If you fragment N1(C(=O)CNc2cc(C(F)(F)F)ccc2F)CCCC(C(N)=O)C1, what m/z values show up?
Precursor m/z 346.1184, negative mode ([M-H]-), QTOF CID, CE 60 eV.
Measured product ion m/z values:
"145.025","45" [C7H4F3-]  "163.016","38" [C7H3F4-]  "166.037","46"  "170.024","48"  "185.033","999" [C8H4F3N2-]
"213.027","69"  "213.030","79"  "213.034","69"
Ion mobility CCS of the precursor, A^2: 172.9
